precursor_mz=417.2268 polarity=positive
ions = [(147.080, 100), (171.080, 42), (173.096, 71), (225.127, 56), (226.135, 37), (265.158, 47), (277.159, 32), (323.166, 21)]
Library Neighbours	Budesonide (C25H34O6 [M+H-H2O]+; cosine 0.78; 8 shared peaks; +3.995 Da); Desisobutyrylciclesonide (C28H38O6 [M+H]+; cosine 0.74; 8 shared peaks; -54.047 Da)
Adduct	[M+H]+
Candidate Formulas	C24H32O6 (-0.9 ppm), C15H31F3N6O2S (+3.3 ppm), C20H34ClFN4S (+4.4 ppm); 49 CHNOPSFCl formulas within 5 ppm
Formula	C24H32O6
Class	Hydroxysteroids
Smiles	C(O)C(=O)C12OC(C)(C)OC1CC1C3CCC4=CC(=O)C=CC4(C)C3C(O)CC12C
Name	Desonide
Instrument	Orbitrap ID-X
Collision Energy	NCE 30%
